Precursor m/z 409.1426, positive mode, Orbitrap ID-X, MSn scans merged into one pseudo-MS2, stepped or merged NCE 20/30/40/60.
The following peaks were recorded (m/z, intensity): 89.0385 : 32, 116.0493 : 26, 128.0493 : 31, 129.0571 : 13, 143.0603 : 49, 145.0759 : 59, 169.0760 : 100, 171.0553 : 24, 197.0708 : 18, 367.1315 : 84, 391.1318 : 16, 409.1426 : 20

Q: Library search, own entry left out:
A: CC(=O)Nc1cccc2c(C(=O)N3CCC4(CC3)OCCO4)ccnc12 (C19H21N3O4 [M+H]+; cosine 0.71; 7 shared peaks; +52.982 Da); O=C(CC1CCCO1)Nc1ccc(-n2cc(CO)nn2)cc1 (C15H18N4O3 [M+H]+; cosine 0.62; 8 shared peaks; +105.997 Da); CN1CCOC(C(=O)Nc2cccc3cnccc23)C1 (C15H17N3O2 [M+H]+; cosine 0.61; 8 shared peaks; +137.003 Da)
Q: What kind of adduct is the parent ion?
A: [M+H]+
Q: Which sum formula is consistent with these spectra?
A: C22H21ClN4O2
Q: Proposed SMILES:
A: CC(=O)Nc1cccc2c(C(=O)N3CCN(c4ccccc4Cl)CC3)ccnc12
Q: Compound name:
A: N-{4-[4-(2-CHLOROPHENYL)PIPERAZINE-1-CARBONYL]QUINOLIN-8-YL}ACETAMIDE
